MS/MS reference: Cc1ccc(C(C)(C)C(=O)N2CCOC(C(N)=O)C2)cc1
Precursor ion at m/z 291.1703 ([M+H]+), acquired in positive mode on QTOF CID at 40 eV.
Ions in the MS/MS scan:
Low abundance: 131.083 [C5H11N2O2+]. Less abundant: 86.060 [C4H8NO+] 93.070 [C7H9+]. Abundant: 105.070 133.102 [C10H13+].
